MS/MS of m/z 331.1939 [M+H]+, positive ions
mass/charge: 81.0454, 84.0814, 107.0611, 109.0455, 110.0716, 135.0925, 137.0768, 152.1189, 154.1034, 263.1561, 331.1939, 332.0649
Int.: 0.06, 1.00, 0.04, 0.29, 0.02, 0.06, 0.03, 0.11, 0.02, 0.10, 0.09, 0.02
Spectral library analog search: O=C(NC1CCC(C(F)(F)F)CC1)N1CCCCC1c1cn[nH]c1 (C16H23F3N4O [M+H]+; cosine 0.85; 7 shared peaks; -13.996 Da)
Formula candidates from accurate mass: C18H23FN4O (+3.1 ppm), C8H21F3N10O (+4.3 ppm), C9H27ClN8O3 (-8.6 ppm), C17H31ClN2S (-9.2 ppm); 28 CHNOPSFCl formulas within 10 ppm
Which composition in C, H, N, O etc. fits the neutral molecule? C18H23FN4O
Functional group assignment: urea; benzene ring; piperidine; pyrazole; aryl fluoride
Which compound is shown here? N-[1-(2-fluorophenyl)propan-2-yl]-2-(1H-pyrazol-4-yl)piperidine-1-carboxamide
Proposed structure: CC(Cc1ccccc1F)NC(=O)N1CCCCC1c1cn[nH]c1
Which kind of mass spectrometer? Bruker timsTOF Pro 2
Energy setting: 20/40/60 eV combined
Collision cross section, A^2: 173.3
